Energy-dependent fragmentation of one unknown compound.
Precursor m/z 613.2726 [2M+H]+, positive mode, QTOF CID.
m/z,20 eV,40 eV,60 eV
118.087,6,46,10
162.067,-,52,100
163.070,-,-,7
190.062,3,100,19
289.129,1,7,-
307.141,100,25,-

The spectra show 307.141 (C14H19N4O4+) as the strongest signal at low energy, with 162.067 (C8H8N3O+) taking its place at high energy.
{"fragments": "307.141 C14H19N4O4+, 190.062 C9H8N3O2+, 162.067 C8H8N3O+, 118.087 C5H12NO2+", "formula": "C14H18N4O4", "smiles": "CCCN(CC(=O)O)C(=O)Cc1c(C)[nH]c2ccnn2c1=O"}
